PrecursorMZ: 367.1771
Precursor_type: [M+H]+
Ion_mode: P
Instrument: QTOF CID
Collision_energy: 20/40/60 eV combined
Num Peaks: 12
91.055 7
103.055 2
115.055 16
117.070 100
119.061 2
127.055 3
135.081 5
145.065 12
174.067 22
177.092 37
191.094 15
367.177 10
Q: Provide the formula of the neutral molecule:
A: C20H22N4O3
Q: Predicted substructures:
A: ester; amide; methoxy; primary amine; benzene ring; pyridine; imidazole
Q: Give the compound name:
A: methyl 4-{[6-(aminomethyl)imidazo[1,2-a]pyridin-2-yl]formamido}-4-phenylbutanoate
Q: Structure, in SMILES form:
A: COC(=O)CCC(NC(=O)c1cn2cc(CN)ccc2n1)c1ccccc1
